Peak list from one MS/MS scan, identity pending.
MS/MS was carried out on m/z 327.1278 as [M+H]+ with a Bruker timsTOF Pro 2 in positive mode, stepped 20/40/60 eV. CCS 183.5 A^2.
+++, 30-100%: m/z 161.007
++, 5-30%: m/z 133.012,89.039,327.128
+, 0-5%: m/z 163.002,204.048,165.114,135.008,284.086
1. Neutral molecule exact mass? 326.1201
2. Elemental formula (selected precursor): C17H19N4OS+
3. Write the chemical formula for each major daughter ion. 161.007 C9H5OS+, 133.012 C8H5S+
4. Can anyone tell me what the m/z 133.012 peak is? C8H5S+
5. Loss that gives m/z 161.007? C8H14N4
6. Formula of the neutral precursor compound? C17H18N4OS
7. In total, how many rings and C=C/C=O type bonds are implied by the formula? 11
8. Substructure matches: amide; benzene ring; piperazine; thiophene; pyrazole
9. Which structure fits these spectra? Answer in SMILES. Cn1cc(N2CCN(C(=O)c3cc4ccccc4s3)CC2)cn1
